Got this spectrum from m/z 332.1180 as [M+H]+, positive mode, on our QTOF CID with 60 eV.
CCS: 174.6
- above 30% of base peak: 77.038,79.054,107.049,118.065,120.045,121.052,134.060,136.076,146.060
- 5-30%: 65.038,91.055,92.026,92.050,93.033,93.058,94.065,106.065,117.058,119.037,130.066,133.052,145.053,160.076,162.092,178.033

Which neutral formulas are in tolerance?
C15H17N5O2S (+1.3 ppm), C9H17ClF3N7O (-8.4 ppm), C10H15F2N9S (-9.7 ppm); 58 CHNOPSFCl formulas within 10 ppm
Write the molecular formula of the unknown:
C15H17N5O2S
Annotation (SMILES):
C=CCn1nnnc1SC1CCN(c2ccccc2OC)C1=O
